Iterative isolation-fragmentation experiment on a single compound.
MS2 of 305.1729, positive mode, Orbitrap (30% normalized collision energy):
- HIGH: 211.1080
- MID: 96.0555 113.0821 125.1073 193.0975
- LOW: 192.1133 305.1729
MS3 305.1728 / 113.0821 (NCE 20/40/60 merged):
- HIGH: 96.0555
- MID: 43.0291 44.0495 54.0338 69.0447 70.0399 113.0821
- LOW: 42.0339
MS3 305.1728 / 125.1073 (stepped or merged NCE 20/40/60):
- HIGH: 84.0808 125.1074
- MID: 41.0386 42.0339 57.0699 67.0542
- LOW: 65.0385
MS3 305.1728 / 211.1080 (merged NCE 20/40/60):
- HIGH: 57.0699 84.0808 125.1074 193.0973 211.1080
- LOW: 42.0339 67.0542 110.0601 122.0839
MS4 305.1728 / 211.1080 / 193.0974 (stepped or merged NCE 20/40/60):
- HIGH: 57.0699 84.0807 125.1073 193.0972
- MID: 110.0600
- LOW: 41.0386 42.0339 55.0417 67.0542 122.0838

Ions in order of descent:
C14H21N6O2+, minus C10H12N2O2 gives C4H9N4+
C14H21N6O2+, minus C7H8N4O2 gives C7H13N2+
Ionization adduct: [M+H]+. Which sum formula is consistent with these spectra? C14H20N6O2. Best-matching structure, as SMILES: Cc1nc(C(C)(C)C)[nH]c(=O)c1C(=O)NC(C)c1ncn[nH]1.
